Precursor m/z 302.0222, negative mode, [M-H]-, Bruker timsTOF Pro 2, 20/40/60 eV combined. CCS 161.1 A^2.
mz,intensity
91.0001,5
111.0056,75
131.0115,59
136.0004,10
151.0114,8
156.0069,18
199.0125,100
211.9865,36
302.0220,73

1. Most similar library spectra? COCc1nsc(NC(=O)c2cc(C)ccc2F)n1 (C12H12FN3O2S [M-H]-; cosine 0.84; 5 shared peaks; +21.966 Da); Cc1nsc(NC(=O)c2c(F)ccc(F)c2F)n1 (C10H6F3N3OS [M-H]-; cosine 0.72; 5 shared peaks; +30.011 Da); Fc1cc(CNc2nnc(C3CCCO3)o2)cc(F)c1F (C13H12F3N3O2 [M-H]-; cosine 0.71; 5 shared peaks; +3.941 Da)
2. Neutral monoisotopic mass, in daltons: 303.0289
3. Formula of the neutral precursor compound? C11H8F3N3O2S
4. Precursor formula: C11H7F3N3O2S-
5. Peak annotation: 156.0069 C7HF3N-; 131.0115 C6H2F3-; 111.0056 C6HF2-
6. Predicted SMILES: COCc1nsc(NC(=O)c2cc(F)c(F)cc2F)n1
